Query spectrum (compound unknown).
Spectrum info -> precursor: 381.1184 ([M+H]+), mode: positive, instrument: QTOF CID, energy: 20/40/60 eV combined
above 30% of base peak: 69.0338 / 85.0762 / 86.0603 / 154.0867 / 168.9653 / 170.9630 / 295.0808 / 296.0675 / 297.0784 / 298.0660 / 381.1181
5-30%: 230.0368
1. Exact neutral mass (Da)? 380.1099
2. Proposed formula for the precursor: C18H26BrN2O2+
3. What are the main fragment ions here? 154.0867 C8H12NO2+, 86.0603 C4H8NO+, 69.0338 C4H5O+
4. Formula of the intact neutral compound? C18H25BrN2O2
5. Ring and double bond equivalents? 7
6. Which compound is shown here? N-[2-(4-bromophenyl)-2-methylpropyl]-4-(cyclopropylformamido)butanamide
7. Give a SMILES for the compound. c1cc(C(C)(C)CNC(=O)CCCNC(=O)C2CC2)ccc1Br
